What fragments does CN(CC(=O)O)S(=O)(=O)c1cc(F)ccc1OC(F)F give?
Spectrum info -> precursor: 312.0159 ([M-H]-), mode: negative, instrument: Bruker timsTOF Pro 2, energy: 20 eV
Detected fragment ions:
**>30%** 111.0254; 161.0220; 224.9840
**5-30%** 154.0678; 254.0104; 312.0163
**<5%** 86.0247; 174.9870
